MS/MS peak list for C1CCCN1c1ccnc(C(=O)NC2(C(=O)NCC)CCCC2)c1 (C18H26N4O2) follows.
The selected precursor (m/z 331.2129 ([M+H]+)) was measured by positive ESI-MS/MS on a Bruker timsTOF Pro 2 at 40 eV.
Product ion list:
| m/z | rel. int. | ion |
|---|---|---|
| 147.092 | 90 | C9H11N2+ |
| 175.087 | 7 | C10H11N2O+ |
| 240.150 | 9 | C15H18N3+ |
| 258.161 | 100 | C15H20N3O+ |
| 286.155 | 3 | C16H20N3O2+ |
Collision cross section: 186.6
